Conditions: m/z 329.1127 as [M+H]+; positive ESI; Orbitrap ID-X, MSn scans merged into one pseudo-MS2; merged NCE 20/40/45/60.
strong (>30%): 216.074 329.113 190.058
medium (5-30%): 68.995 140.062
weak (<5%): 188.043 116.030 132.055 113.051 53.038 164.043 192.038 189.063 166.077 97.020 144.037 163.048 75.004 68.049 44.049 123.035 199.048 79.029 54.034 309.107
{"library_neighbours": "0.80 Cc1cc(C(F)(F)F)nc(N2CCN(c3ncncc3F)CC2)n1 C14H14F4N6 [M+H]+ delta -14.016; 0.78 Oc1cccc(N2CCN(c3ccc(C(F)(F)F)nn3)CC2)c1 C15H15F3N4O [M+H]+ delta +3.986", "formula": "C13H12F4N6", "smiles": "Fc1cncnc1N1CCN(c2ccc(C(F)(F)F)nn2)CC1", "name": "3-[4-(5-Fluoropyrimidin-4-yl)piperazin-1-yl]-6-(trifluoromethyl)pyridazine"}
